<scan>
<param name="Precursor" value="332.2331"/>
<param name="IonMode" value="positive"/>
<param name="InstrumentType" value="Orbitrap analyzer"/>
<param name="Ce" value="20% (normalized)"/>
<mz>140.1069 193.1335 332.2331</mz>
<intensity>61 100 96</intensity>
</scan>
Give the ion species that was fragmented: [M+H]+
Candidate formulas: C19H29N3O2 (-0.5 ppm), C12H29N9S (-2.5 ppm), C14H29F4N3O (+3.5 ppm); 7 CHNOPSFCl formulas within 5 ppm
Deduce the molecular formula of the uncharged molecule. C19H29N3O2
Detected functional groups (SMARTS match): amide, methoxy, secondary amine, aniline nitrogen, benzene ring, piperidine, piperazine
Candidate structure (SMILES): COc1cccc(N2CCN(C(=O)CCC3CCNCC3)CC2)c1
